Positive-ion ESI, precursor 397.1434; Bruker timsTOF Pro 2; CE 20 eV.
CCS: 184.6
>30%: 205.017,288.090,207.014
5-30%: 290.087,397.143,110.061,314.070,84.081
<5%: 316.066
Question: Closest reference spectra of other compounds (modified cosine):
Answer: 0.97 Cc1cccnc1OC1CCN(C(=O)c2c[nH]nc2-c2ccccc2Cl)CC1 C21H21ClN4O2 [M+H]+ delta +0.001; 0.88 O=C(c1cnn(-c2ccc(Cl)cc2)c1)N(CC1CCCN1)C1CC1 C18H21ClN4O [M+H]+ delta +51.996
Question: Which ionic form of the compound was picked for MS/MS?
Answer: [M+H]+
Question: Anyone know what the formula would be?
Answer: C21H21ClN4O2
Question: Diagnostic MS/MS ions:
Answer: 84.081 = tetrahydropyridinium (piperidine type)
Question: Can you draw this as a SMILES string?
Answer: Cc1ccc(OC2CCN(C(=O)c3c[nH]nc3-c3ccccc3Cl)CC2)nc1
